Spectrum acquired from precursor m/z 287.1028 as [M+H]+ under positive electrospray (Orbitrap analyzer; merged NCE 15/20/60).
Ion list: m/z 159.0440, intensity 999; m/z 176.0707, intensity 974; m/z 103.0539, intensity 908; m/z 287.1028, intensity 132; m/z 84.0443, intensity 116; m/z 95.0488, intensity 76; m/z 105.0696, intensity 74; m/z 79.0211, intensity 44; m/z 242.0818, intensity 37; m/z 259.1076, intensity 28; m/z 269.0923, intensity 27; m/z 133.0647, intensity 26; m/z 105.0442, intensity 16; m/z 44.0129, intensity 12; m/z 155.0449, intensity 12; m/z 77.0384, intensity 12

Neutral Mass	286.0954
Fragments	242.0818 C14H12NO3+, 176.0707 C10H10NO2+, 159.0440 C10H7O2+, 105.0696 C8H9+, 103.0539 C8H7+, 84.0443 C4H6NO+
Neutral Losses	CH3NO (formamide (or NH3 + CO)) to 242.0818
Formula	C15H14N2O4
Rdbe	10
Groups	amide; imide; benzene ring; furan
Smiles	O=C1NC(=O)CCC1NC(=O)c1cc2cc(C)ccc2o1
